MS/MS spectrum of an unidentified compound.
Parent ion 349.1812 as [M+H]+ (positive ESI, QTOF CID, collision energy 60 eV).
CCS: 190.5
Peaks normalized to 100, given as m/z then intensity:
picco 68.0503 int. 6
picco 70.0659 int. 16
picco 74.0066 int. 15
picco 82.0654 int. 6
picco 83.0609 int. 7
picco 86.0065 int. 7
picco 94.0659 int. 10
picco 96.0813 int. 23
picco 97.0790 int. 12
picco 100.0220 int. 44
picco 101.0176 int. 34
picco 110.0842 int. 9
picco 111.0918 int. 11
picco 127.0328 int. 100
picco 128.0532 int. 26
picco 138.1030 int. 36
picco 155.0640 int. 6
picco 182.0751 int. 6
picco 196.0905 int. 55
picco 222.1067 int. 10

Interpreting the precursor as [M+H]+ gives M = 349.1812 - 1.0073, i.e. 348.1739 Da.
Elemental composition C16H24N6OS (+2.0 ppm, RDBE 8), picked from 47 formulas within 10 ppm.
Main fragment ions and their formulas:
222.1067 C11H16N3S+, loss of C5H9N3O
196.0905 C9H14N3S+, loss of C7H11N3O
138.1030 C7H12N3+, loss of C9H13N3OS
127.0328 C5H7N2S+, loss of C11H18N4O
111.0918 C6H11N2+, loss of C10H14N4OS
110.0842 C6H10N2+, loss of C10H15N4OS
96.0813 C6H10N+, loss of C10H15N5OS
94.0659 C6H8N+, loss of C10H17N5OS
70.0659 C4H8N+, loss of C12H17N5OS
Cleavage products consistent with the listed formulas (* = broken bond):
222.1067 *CCN(CC*)c1nc(C2CCCC2)ns1
111.0918 *C(C)N1CCN(*)CC1
110.0842 *C(C)N1CCN(*)CC1
Structure: Cc1noc(C(C)N2CCN(c3nc(C4CCCC4)ns3)CC2)n1 (C16H24N6OS).
